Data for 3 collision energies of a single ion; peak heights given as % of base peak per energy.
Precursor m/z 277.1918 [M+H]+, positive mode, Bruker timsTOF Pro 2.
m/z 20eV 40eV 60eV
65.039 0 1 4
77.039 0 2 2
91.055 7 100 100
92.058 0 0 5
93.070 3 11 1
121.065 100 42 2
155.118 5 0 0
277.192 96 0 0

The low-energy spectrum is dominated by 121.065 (C8H9O+), the high-energy spectrum by 91.055 (C7H7+).
Fragments	121.065 C8H9O+; 93.070 C7H9+; 91.055 C7H7+
Formula	C16H24N2O2
Smiles	COc1ccccc1CN1CCCC(CC(N)=O)CC1
Name	2-{1-[(2-methoxyphenyl)methyl]azepan-4-yl}acetamide
